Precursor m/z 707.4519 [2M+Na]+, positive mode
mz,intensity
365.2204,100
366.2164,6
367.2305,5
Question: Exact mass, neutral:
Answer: 342.2307
Question: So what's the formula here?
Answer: C21H30N2O2
Question: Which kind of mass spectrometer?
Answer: Bruker timsTOF Pro 2
Question: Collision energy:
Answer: 20 eV
Question: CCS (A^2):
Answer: 246.0
